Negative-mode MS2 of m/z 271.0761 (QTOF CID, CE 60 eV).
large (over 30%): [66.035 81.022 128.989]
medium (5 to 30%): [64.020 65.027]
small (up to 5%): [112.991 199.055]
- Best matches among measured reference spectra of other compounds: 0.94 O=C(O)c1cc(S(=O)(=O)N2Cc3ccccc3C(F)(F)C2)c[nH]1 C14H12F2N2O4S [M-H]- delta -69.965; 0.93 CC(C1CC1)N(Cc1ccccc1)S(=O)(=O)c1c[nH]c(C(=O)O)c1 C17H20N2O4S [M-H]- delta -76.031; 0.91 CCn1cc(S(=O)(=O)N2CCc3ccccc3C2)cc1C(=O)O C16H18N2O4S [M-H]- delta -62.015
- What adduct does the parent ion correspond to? [M-H]-
- Candidate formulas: C11H16N2O4S (+1.1 ppm), C12H17FN2S2 (+6.1 ppm), C17H11F3 (+7.7 ppm); 40 CHNOPSFCl formulas within 10 ppm
- Identify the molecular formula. C11H16N2O4S
- What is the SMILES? CCn1cc(S(=O)(=O)NCC2CC2)cc1C(=O)O
